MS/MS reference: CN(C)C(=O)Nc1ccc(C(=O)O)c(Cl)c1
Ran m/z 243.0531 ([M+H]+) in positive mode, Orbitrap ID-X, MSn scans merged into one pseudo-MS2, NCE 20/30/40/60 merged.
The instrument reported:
243.053:41
197.995:2
154.005:35
142.006:3
126.010:6
99.000:12
91.042:2
90.034:7
72.984:6
72.044:100
63.023:4
56.013:2
46.065:49
